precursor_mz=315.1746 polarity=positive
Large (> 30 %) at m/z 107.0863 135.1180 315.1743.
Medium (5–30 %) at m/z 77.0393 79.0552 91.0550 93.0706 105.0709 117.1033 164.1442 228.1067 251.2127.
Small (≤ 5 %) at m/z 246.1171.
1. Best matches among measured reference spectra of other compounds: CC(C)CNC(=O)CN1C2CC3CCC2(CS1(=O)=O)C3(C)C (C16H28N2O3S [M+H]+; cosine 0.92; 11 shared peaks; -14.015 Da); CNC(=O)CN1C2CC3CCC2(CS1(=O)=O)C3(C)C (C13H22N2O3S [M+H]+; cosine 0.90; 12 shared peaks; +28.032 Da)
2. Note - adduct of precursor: [M+H]+
3. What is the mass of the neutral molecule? 314.1664
4. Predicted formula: C15H26N2O3S
5. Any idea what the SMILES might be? CCCNC(=O)CN1C2CC3CCC2(CS1(=O)=O)C3(C)C
6. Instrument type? Bruker timsTOF Pro 2
7. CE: 20/40/60 eV combined
8. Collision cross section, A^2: 172.6
